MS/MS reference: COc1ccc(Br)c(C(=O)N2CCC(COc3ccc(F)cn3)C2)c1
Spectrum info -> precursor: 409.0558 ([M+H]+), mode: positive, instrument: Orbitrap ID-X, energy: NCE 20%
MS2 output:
MAJOR (above 30% of base peak): 212.9545 [C8H6BrO2+], 409.0554 [C18H19BrFN2O3+]
MODERATE (5-30%): 296.0281 [C13H15BrNO2+], 179.0978 [C10H12FN2+]
